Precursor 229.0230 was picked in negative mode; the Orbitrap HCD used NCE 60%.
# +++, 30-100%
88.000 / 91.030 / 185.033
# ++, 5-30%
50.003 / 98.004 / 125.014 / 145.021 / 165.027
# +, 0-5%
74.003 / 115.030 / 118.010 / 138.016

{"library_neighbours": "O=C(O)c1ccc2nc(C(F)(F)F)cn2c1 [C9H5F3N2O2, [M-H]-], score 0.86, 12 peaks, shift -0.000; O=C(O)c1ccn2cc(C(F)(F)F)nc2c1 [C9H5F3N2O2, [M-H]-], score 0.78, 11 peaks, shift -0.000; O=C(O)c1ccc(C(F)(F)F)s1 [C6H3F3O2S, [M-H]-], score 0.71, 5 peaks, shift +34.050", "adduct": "[M-H]-", "neutral_mass": "230.0303", "formula": "C9H5F3N2O2", "fragments": "185.033 C8H4F3N2-; 165.027 C8H3F2N2-; 145.021 C8H2FN2-; 125.014 C8HN2-; 98.004 C7N-", "groups": "carboxylic acid; pyridine; imidazole; trifluoromethyl", "smiles": "O=C(O)c1c(C(F)(F)F)nc2ccccn12", "name": "2-(trifluoromethyl)imidazo[1,2-a]pyridine-3-carboxylic acid"}
